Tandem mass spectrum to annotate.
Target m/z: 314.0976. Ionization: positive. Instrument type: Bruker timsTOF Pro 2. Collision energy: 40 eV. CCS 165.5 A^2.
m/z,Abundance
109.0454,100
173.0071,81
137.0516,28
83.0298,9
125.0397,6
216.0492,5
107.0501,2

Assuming [M+H]+, what neutral mass results? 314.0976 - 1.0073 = 313.0903 Da.
Accurate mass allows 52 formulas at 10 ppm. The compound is C13H16FN3O3S (+2.2 ppm, 7 rings plus double bonds).
Sub-formulas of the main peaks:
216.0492 C9H11FNO2S+, loss of C4H6N2O
173.0071 C7H6FO2S+, loss of C6H11N3O
109.0454 C7H6F+, loss of C6H11N3O3S; fluorobenzyl
Substructure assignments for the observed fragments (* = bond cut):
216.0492 *CN(C)S(=O)(=O)c1cc(C)ccc1F
173.0071 *S(=O)(=O)c1cc(C)ccc1F
109.0454 *c1cc(C)ccc1F
This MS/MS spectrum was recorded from S(=O)(=O)(c1cc(C)ccc1F)N(C)Cc1nc(CC)no1, which has the formula C13H16FN3O3S.
